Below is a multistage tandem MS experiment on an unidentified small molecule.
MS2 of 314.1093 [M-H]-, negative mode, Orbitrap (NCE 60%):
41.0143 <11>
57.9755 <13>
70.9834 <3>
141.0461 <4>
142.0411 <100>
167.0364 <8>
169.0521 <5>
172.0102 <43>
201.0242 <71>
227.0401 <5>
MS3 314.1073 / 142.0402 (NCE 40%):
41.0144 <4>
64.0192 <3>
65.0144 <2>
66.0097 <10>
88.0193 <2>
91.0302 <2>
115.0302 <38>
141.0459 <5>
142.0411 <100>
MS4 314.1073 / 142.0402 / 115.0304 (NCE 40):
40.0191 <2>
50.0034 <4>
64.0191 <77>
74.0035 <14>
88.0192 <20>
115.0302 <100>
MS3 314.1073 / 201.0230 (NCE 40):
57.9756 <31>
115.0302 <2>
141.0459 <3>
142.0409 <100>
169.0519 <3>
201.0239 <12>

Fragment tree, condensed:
C15H16N5OS-, minus C6H11NO gives C9H5N4S-
Which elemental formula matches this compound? C15H17N5OS
Inferred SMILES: c1ccc2c(c1)[nH]c1nc(SCCN3CCOCC3)nnc12
